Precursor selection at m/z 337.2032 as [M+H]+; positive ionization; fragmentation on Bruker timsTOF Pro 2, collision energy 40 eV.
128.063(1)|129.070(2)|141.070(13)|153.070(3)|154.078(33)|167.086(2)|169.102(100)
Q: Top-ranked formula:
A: C20H24N4O
Q: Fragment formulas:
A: 169.102 C13H13+, 154.078 C12H10+, 153.070 C12H9+, 141.070 C11H9+
Q: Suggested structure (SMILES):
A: CCc1ccc2ccccc2c1CN1CCOCC1c1ncnn1C
